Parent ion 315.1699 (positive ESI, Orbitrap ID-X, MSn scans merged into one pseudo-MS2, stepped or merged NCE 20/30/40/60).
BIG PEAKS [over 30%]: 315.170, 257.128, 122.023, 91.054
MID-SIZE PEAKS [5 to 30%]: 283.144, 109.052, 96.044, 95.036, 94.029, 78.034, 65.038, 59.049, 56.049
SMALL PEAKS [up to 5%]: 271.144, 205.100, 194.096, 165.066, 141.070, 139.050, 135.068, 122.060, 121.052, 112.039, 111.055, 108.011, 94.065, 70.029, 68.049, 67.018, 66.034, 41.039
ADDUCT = [M+H]+
CANDIDATE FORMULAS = C18H22N2O3 (-1.3 ppm), C13H23ClN6O (+1.4 ppm), C11H22N8OS (-3.5 ppm), C18H25ClF2 (+4.3 ppm); 18 CHNOPSFCl formulas within 5 ppm
FORMULA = C18H22N2O3
FRAGMENTS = 257.128 C15H17N2O2+, 122.023 C6H4NO2+, 91.054 C7H7+
DIAGNOSTIC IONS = 91.054 = benzyl/tropylium
SMILES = COCCOc1cc(C(=O)NCCCc2ccccc2)ccn1
NAME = 2-(2-methoxyethoxy)-N-(3-phenylpropyl)isonicotinamide
